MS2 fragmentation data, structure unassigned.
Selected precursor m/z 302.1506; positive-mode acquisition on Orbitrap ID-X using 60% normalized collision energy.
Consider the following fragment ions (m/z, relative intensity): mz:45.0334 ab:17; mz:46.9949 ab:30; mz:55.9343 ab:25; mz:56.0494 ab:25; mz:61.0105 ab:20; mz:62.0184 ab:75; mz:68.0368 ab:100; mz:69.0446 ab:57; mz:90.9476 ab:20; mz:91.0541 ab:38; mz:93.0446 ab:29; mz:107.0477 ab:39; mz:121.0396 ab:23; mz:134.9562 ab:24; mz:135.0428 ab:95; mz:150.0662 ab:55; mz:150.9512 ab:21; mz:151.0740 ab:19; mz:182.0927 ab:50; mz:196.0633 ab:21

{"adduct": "[M+H]+", "formula": "C16H19N3O3", "smiles": "OC1(c2ccccc2)CN(c2cc(OC)nc(COC)n2)C1"}
